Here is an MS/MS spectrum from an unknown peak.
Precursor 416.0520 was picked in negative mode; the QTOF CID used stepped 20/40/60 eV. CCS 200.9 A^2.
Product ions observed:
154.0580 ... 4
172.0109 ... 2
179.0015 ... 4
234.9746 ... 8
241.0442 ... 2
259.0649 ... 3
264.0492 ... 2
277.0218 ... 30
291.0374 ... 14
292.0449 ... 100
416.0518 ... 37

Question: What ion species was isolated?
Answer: [M-H]-
Question: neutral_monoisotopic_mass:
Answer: 417.0584
Question: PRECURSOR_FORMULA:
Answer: C16H19ClN3O4S2-
Question: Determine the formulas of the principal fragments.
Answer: 291.0374 C14H12ClN2OS-; 277.0218 C13H10ClN2OS-; 234.9746 C10H4ClN2OS-
Question: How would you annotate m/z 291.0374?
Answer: C14H12ClN2OS-
Question: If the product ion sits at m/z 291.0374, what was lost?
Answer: C2H7NO3S
Question: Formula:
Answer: C16H20ClN3O4S2
Question: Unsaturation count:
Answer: 8
Question: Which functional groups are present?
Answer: amide; sulfonamide; benzene ring; thiazole; aryl chloride
Question: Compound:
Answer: N-(4-tert-butyl-1,3-thiazol-2-yl)-4-chloro-3-[methoxy(methyl)sulfamoyl]benzamide
Question: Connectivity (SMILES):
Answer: CON(C)S(=O)(=O)c1cc(C(=O)Nc2nc(C(C)(C)C)cs2)ccc1Cl
